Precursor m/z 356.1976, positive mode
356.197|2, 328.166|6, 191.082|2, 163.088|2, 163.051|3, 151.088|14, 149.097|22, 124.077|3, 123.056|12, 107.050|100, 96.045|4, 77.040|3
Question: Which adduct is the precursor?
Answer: [M+H]+
Question: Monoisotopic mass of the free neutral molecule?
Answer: 355.1896
Question: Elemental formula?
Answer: C20H25N3O3
Question: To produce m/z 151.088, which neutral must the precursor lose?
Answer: C12H15NO2
Question: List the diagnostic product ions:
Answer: 107.050 = hydroxybenzyl, 77.040 = phenyl
Question: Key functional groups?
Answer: amide, benzene ring, pyrimidine
Question: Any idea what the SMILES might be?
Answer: CCCOc1ccc(CNC(=O)Cn2cnc(C3CCC3)cc2=O)cc1
Question: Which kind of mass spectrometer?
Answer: Bruker timsTOF Pro 2
Question: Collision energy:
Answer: 40 eV
Question: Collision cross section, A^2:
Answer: 202.0
